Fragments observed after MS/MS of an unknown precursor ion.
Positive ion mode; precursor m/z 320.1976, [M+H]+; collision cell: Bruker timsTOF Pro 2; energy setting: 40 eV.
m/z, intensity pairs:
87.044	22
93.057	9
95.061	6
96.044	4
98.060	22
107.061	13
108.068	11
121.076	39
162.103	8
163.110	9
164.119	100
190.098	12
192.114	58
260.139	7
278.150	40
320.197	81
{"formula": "C17H25N3O3", "groups": "amide, aniline nitrogen, pyridine, piperazine", "smiles": "CC(C)OC1(C(=O)N2CCN(c3ccncc3)CC2)CCOC1"}
